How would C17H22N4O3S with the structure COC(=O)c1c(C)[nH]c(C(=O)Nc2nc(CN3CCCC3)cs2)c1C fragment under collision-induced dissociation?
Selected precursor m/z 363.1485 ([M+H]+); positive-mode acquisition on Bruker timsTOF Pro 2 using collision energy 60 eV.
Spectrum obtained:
- above 30% of base peak: 113.017 [C4H5N2S+], 180.066 [C9H10NO3+]
- 5-30%: 70.995, 72.081 [C4H10N+], 86.006 [C3H4NS+], 92.049 [C6H6N+], 120.045 [C7H6NO+], 148.040 [C8H6NO2+]
- below 5%: 69.045, 70.065 [C4H8N+], 79.018, 115.013, 122.060 [C7H8NO+], 138.997 [C5H3N2OS+], 150.056 [C8H8NO2+]
CCS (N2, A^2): 195.9
